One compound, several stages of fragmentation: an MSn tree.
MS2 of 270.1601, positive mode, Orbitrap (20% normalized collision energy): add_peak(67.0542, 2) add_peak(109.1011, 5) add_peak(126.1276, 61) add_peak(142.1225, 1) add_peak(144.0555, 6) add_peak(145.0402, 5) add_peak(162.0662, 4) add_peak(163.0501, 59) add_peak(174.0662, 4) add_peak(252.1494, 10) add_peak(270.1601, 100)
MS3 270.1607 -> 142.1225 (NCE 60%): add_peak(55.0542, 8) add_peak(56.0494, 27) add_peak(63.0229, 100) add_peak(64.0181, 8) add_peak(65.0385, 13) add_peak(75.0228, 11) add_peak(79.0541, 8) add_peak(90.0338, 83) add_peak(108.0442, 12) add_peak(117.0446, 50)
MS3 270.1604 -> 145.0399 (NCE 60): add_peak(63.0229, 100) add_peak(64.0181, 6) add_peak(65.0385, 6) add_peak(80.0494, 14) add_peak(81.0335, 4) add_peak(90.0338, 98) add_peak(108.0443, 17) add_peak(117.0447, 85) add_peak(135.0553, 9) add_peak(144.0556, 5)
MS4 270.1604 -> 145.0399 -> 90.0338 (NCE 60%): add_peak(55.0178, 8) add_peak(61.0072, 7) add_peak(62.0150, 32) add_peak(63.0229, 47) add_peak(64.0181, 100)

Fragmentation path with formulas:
C16H20N3O+ -(C8H15N)-> C8H5N2O+ -(C2HNO)-> C6H4N+
Adduct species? [M+H]+. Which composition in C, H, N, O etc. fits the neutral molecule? C16H19N3O. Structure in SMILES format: O=C(c1c[nH]c2cccnc12)N1CCCC1C1CCC1.
